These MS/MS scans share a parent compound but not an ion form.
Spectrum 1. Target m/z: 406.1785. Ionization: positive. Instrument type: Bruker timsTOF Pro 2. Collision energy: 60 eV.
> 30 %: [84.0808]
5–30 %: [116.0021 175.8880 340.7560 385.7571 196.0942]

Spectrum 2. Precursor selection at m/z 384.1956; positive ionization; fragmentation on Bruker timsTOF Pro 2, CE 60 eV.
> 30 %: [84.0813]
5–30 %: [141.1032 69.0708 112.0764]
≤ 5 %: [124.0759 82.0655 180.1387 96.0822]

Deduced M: 383.1893 from 406.1785 as [M+Na]+, 383.1883 from 384.1956 as [M+H]+.
Question: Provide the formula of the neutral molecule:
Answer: C18H29N3O4S
Question: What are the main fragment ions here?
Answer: from the [M+H]+ precursor, 141.1032 C7H13N2O+, 124.0759 C7H10NO+, 112.0764 C6H10NO+, 84.0813 C5H10N+, 69.0708 C5H9+
Question: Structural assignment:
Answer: CC(C)c1cc(CNS(=O)(=O)C2CCCN(C(=O)C3CCCC3)C2)on1
